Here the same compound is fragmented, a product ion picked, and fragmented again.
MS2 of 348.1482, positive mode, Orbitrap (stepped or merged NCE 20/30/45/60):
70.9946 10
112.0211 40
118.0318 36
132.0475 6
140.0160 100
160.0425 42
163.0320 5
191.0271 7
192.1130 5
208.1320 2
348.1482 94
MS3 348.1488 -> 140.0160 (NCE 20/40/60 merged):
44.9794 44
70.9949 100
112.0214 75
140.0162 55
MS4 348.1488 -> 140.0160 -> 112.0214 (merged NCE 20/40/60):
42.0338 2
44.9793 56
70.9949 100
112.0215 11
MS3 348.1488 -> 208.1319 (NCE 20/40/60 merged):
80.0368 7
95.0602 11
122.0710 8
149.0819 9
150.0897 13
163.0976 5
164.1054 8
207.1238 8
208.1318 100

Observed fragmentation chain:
C16H22N5O2S+ -(C10H16N4O)-> C6H6NOS+ -(CO)-> C5H6NS+
C16H22N5O2S+ -(C6H6NOS)-> C10H16N4O+
Precursor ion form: [M+H]+
Which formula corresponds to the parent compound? C16H21N5O2S
Compound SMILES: Cc1cc(CNC(=O)c2sc(C)nc2C)nc(N2CCOCC2)n1
